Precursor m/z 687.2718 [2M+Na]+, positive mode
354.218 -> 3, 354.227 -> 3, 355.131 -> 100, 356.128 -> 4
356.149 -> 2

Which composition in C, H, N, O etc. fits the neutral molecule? C17H21ClN4O. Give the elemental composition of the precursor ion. C34H42Cl2N8NaO2+. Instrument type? Bruker timsTOF Pro 2. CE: 20/40/60 eV combined. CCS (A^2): 254.8.
